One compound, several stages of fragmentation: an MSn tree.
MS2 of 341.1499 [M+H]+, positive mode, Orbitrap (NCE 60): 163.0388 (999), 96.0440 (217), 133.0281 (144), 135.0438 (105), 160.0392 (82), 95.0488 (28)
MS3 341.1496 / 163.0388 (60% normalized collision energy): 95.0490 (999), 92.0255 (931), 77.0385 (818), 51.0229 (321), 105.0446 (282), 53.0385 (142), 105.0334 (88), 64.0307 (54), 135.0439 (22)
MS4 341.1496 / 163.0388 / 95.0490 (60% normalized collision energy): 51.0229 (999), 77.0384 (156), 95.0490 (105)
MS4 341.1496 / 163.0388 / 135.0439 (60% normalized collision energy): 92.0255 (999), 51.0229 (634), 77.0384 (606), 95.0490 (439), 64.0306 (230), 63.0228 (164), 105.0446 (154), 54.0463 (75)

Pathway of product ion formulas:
C19H21N2O4+, minus C10H14N2O gives C9H7O3+, minus C3O2 gives C6H7O+
C19H21N2O4+, minus C10H14N2O gives C9H7O3+, minus CO gives C8H7O2+
{"formula": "C19H20N2O4", "smiles": "COC(=O)c1ccccc1C(=O)N1CCC(Oc2cccnc2)CC1"}
